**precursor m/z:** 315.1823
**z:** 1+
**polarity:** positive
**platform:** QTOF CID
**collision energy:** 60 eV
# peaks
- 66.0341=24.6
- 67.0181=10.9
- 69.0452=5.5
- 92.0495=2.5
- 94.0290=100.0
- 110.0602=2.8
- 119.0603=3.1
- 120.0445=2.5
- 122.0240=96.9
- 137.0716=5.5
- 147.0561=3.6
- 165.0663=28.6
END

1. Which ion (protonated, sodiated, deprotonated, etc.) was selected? [M+H]+
2. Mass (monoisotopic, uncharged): 314.1743
3. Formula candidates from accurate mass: C17H22N4O2 (+2.4 ppm), C13H27FO7 (+3.0 ppm), C10H27N4O5P (+9.9 ppm); 28 CHNOPSFCl formulas within 10 ppm
4. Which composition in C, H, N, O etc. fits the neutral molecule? C17H22N4O2
5. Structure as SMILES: O=C(NCCn1ccnc1)c1ccnc(OC2CCCCC2)c1
